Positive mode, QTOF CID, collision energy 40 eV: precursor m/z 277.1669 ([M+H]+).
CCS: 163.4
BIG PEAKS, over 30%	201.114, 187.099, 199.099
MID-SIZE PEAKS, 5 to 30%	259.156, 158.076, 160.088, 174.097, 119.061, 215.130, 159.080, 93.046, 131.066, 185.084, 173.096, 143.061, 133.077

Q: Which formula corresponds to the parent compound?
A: C14H20N4O2
Q: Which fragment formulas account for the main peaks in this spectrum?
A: 259.156 C14H19N4O+; 215.130 C12H15N4+; 201.114 C11H13N4+; 199.099 C11H11N4+; 187.099 C10H11N4+; 185.084 C10H9N4+; 160.088 C9H10N3+; 119.061 C7H7N2+
Q: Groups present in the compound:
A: alcohol, pyridine, pyrazole
Q: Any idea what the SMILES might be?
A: Cc1cnn(-c2cccc(N(CCO)CCCO)n2)c1
